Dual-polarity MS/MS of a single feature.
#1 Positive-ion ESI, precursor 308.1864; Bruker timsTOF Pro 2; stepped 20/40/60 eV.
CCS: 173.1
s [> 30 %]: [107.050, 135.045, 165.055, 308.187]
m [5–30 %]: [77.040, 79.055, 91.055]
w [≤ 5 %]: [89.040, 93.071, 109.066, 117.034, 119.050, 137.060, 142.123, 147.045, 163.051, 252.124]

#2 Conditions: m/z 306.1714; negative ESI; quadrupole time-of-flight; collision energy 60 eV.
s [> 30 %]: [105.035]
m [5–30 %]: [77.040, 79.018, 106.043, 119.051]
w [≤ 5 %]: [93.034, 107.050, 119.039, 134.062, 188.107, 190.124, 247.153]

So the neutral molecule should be 307.1791 from 308.1864 as [M+H]+; 307.1787 from 306.1714 as [M-H]-.
- What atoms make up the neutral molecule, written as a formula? C17H25NO4
- Write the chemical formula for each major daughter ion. from the [M-H]- precursor, 119.051 C8H7O-; 106.043 C7H6O-; 105.035 C7H5O-; 79.018 C5H3O-; 77.040 C6H5-
- Top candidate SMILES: COc1ccc(C(=O)O)cc1CN1CCCOC(C(C)C)C1
